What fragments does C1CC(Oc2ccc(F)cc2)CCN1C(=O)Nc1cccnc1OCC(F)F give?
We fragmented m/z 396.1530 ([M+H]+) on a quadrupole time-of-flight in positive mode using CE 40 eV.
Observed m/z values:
strong (>30%): 84.082 [C5H10N+] 110.061 125.040 151.056 194.062 222.093
medium (5-30%): 95.030 201.047 [C8H7F2N2O2+]
